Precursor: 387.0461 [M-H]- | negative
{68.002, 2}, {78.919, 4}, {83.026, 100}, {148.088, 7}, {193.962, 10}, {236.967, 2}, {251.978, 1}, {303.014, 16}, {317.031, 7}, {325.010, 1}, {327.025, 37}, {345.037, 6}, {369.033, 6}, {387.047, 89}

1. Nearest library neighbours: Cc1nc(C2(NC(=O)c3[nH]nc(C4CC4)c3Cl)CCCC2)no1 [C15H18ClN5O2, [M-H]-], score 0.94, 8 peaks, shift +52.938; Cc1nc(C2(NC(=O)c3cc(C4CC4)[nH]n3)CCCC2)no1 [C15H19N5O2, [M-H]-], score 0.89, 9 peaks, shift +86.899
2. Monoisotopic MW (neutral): 388.0535
3. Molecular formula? C17H17BrN4O2
4. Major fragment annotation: 369.033 C17H14BrN4O-; 345.037 C15H14BrN4O-; 327.025 C15H12BrN4-; 303.014 C14H12BrN2O-; 193.962 C8H5BrN-; 148.088 C8H10N3-; 83.026 C3H3N2O-; 78.919 Br-
5. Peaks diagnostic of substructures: 78.919 = bromide
6. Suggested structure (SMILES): Cc1nc(C2(NC(=O)c3cc4ccc(Br)cc4[nH]3)CCCC2)no1
7. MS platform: Bruker timsTOF Pro 2
8. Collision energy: stepped 20/40/60 eV
9. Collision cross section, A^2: 190.8
